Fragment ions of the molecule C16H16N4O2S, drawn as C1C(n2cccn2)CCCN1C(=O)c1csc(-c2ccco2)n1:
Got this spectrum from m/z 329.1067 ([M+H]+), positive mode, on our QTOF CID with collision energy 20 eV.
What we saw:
peak_mz = 84.0809 height = 6 label = C5H10N+;
peak_mz = 177.9963 height = 16 label = C8H4NO2S+;
peak_mz = 207.0230 height = 7 label = C9H7N2O2S+;
peak_mz = 261.0698 height = 100 label = C13H13N2O2S+;
peak_mz = 263.0676 height = 6;
peak_mz = 329.1074 height = 68 label = C16H17N4O2S+
CCS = 172.3
